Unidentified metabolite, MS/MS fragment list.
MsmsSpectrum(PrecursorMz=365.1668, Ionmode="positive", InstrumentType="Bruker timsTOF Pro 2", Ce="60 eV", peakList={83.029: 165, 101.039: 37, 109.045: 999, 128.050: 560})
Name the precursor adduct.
[M+H]+
Give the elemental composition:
C22H21FN2O2
Please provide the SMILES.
O=C(c1ccc2ccccc2n1)N(Cc1cccc(F)c1)CC1CCCO1
